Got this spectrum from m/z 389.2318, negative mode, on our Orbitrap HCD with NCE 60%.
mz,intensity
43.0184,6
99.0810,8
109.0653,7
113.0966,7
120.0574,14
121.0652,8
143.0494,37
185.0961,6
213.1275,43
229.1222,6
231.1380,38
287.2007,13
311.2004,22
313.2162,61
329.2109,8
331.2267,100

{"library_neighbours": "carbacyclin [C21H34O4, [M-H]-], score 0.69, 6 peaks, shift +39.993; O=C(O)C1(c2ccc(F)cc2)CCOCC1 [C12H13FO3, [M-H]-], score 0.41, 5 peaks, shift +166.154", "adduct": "[M-H]-", "formula": "C23H34O5", "smiles": "C12Cc3cccc(OCC(=O)O)c3CC1CC(O)C2CCC(O)CCCCC", "name": "Treprostinil"}
